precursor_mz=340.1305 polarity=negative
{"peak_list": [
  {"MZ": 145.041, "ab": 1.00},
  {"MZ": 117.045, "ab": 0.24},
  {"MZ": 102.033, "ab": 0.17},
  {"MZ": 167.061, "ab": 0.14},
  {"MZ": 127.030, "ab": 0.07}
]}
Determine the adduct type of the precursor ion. [M-H]-
From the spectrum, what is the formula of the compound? C18H19N3O4
Assigned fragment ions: 145.041 C8H5N2O-; 127.030 C8H3N2-; 117.045 C7H5N2-; 102.033 C7H4N-
RDBE: 11
Any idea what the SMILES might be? CCc1ccc(C(COC)NC(=O)c2n[nH]c(=O)c3ccccc23)o1
Best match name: N-[1-(5-ethylfuran-2-yl)-2-methoxyethyl]-4-oxo-3,4-dihydrophthalazine-1-carboxamide
Which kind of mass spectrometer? Bruker timsTOF Pro 2
Collision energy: 60 eV
CCS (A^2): 191.8
